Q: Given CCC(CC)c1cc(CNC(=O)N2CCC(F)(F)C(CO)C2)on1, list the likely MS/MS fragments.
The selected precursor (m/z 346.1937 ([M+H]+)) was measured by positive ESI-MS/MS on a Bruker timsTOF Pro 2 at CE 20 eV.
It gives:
big peaks: 178.0679 [C7H10F2NO2+]	169.1342 [C9H17N2O+]	346.1942 [C16H26F2N3O3+] | mid-size peaks: 152.0887 [C6H12F2NO+]	114.0717 [C6H9FN+]	276.1156 [C11H16F2N3O3+]	99.0555 [C4H7N2O+]	125.0350 [C5H5N2O2+] | small peaks: 328.1842 [C16H24F2N3O2+]	106.0304	72.0448 [C3H6NO+]	158.0619	195.1133 [C10H15N2O2+]	134.0782 [C6H10F2N+]	258.1058 [C11H14F2N3O2+]	249.1052
CCS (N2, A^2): 180.4
